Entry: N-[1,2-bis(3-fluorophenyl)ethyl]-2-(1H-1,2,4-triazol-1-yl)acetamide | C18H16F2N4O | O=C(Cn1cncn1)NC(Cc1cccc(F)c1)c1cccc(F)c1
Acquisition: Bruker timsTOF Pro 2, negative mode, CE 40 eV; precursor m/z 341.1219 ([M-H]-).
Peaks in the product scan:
#Ion m/z	rel. int.	annotation
68.0264	1.000	C2H2N3-
109.0458	0.199	C7H6F-
232.0764	0.060	C16H10NO-
CCS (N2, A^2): 179.2
